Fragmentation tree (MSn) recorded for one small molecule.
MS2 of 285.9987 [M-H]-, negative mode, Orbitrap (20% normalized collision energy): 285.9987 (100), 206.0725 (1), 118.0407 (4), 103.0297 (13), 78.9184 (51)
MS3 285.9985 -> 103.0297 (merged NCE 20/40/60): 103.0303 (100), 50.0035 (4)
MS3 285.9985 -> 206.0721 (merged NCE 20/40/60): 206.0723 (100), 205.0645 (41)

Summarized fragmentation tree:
C13H9BrN3- -(C7H6BrN)-> C6H3N2-
C13H9BrN3- -(BrH)-> C13H8N3-
formula: C13H10BrN3
smiles: c1(NCc2cccc(Br)c2)ccc(C#N)nc1
